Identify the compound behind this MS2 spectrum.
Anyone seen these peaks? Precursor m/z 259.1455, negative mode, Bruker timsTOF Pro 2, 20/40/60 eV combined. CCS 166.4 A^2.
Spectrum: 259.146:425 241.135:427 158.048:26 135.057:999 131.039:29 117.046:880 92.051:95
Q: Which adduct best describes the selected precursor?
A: [M-H]-
Q: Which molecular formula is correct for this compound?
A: C15H20N2O2
Q: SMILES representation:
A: NC(=O)c1ccccc1NC(=O)CCC1CCCC1
